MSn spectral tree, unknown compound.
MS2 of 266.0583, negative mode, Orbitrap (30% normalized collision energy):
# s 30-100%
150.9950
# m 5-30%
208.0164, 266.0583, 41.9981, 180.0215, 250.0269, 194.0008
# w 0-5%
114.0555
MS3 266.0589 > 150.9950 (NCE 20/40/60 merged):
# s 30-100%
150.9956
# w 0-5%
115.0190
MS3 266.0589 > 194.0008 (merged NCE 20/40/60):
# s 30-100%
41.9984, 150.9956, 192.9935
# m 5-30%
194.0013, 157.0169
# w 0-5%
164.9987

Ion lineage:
C13H13ClNO3- -(C5H9NO2)-> C8H4ClO-
C13H13ClNO3- -(C4H8O)-> C9H5ClNO2-
ADDUCT: [M-H]-
FORMULA: C13H14ClNO3
SMILES: CC(C)(O)CNC(=O)c1ccc(Cl)c2occc12
